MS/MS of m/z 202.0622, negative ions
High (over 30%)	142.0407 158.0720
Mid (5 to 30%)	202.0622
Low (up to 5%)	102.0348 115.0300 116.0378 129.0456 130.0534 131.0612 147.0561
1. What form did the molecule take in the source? [M-H]-
2. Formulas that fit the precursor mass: C10H9N3O2 (0.0 ppm), C5H10ClN7 (+4.2 ppm), C5H12F3N3S (-4.6 ppm); 4 CHNOPSFCl formulas within 5 ppm
3. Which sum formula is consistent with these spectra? C10H9N3O2
4. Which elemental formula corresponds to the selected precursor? C10H8N3O2-
5. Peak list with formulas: 158.0720 C9H8N3-; 142.0407 C8H4N3-; 131.0612 C8H7N2-
6. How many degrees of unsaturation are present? 8
7. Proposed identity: 4-(methylamino)quinazoline-7-carboxylic acid
8. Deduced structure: CNc1ncnc2cc(C(=O)O)ccc12
9. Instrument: Orbitrap ID-X, MSn scans merged into one pseudo-MS2
10. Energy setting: merged NCE 20/30/40/60
